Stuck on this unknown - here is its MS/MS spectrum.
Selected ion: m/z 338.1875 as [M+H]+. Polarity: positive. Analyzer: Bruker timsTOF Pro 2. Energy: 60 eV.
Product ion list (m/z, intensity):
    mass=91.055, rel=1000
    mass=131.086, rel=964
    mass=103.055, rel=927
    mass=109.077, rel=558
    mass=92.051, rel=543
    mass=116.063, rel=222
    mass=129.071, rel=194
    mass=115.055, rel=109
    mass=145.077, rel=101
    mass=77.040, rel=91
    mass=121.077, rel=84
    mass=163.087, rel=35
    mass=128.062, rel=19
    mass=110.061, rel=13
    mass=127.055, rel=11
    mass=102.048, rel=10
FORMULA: C20H23N3O2
SMILES: Cc1cccc(NC(=O)CCNC(=O)C2(c3ccccc3)CCC2)n1
